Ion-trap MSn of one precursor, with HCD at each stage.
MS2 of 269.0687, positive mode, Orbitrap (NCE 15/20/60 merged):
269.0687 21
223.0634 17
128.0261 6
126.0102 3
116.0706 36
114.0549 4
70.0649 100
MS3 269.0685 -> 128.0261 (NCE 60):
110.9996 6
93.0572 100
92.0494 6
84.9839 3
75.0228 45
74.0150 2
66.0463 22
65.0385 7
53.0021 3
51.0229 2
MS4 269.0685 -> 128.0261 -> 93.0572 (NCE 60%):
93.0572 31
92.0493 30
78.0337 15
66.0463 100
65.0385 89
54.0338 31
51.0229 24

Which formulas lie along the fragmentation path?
C12H14ClN2O3+ -(C6H7NO3)-> C6H7ClN+ -(Cl)-> C6H7N+
{"adduct": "[M+H]+", "formula": "C12H13ClN2O3", "smiles": "O=C(O)C1CCCN1C(=O)Nc1cccc(Cl)c1"}
